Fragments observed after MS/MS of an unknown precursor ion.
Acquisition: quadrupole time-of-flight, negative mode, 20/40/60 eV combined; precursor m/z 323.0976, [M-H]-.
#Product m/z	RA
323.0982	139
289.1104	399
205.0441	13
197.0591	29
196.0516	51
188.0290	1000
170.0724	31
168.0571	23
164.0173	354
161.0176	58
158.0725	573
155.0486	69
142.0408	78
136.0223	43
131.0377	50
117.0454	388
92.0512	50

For [M-H]- the neutral molecule weighs 323.0976 + 1.0073 = 324.1049.
Against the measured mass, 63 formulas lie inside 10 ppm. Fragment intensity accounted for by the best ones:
C17H16N4OS +1.2 ppm, 100%
C14H17FN4O2S -2.3 ppm, 100%
C15H21N2O2PS -3.9 ppm, 94%
C16H21ClN2OS -4.4 ppm, 93%
C14H14F2N4O3 +4.6 ppm, 86%
Tied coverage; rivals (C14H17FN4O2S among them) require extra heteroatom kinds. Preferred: C17H16N4OS, +1.2 ppm, RDBE 12.
How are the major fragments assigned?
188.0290 C9H6N3S-, loss of C8H9NO
164.0173 C8H6NOS-, loss of C9H9N3
158.0725 C9H8N3-, loss of C8H7NOS
142.0408 C8H4N3-, loss of C9H11NOS
136.0223 C7H6NS-, loss of C10H9N3O
92.0512 C6H6N-, loss of C11H9N3OS
Rough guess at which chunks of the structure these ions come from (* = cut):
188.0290 *SCc1nc(N)c2ccccc2n1
164.0173 *SCC(=O)Nc1ccccc1
158.0725 *Cc1nc(N)c2ccccc2n1
142.0408 *c1nc(N)c2ccccc2n1
Conclusion: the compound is Nc1nc(CSCC(=O)Nc2ccccc2)nc2ccccc12, formula C17H16N4OS.
